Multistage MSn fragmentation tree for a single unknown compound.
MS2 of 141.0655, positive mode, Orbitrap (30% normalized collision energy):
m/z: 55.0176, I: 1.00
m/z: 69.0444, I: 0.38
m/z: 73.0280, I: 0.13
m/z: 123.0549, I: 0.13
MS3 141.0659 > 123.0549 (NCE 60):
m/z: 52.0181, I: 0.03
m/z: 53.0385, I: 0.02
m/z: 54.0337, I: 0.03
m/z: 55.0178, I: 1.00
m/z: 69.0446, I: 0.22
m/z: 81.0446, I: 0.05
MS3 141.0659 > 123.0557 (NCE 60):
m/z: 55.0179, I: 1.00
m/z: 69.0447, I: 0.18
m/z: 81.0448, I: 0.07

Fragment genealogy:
C6H9N2O2+ -(H2O)-> C6H7N2O+
C6H9N2O2+ -(H2O)-> C6H7N2O+
Anyone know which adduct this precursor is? [M+H]+. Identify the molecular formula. C6H8N2O2. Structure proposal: O=C(O)CCn1cccn1.
